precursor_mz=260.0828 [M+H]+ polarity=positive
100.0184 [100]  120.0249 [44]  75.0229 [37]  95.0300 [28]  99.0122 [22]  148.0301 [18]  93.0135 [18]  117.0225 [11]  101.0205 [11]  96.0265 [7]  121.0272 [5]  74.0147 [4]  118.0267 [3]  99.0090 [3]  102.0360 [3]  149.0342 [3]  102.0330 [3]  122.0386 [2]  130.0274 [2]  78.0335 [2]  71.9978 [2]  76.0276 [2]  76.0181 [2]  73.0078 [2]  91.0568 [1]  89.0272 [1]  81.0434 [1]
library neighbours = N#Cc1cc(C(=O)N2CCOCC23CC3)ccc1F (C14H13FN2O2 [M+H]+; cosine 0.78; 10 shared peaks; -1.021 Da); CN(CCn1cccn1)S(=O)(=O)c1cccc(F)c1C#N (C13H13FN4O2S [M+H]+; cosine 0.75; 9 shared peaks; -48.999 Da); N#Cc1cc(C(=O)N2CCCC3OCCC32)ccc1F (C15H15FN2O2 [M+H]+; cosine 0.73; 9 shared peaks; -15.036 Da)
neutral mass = 259.0757
formula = C13H10FN3O2
smiles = N#Cc1ccc(OCc2nc(C3CC3)no2)c(F)c1
instrument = Bruker timsTOF Pro 2
collision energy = 60 eV
ccs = 160.5
